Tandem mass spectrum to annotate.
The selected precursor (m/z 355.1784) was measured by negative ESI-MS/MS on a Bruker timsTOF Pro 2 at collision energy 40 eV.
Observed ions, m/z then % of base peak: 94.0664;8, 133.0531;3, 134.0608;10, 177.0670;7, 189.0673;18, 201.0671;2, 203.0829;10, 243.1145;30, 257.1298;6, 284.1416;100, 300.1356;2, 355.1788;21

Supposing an [M-H]- ion, M works out to 355.1784 + 1.0073 = 356.1857 Da.
Candidate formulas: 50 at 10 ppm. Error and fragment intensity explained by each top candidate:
C12H24N10OS +0.4 ppm, 100%
C19H24N4O3 +2.3 ppm, 100%
C14H25ClN8O +4.7 ppm, 100%
Tie-break: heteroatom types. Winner C19H24N4O3 (+2.3 ppm, RDBE 10); runner-up C12H24N10OS needs more element kinds.
Can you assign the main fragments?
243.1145 C14H15N2O2-, loss of C5H8N2O
203.0829 C11H11N2O2-, loss of C8H12N2O
189.0673 C10H9N2O2-, loss of C9H14N2O
134.0608 C8H8NO-, loss of C11H15N3O2
94.0664 C6H8N-, loss of C13H15N3O3
Suggested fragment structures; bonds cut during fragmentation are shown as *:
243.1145 *C1CCCN(C(=O)c2cc(C3CC3)[nH]c(=O)c2)C1*
189.0673 *CN(*)C(=O)c1cc(C2CC2)[nH]c(=O)c1
134.0608 *c1cc(C2CC2)[nH]c(=O)c1
94.0664 *C1CCCN(*)C1C
It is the C19H24N4O3 compound drawn as c1c(C(=O)N2CCCC(c3nnc(CC)o3)C2C)cc(=O)[nH]c1C1CC1.
